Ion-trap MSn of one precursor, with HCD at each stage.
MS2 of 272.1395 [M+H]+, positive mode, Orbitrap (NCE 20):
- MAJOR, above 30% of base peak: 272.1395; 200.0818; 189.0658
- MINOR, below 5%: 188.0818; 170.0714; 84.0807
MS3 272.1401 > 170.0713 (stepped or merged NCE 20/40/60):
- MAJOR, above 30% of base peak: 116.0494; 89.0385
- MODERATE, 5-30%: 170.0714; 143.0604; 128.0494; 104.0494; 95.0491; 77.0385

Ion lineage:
C15H18N3O2+ -(C5H10O2)-> C10H8N3+
FORMULA: C15H17N3O2
SMILES: CC1(CNC(=O)c2cnc(-c3ccccc3)[nH]2)COC1
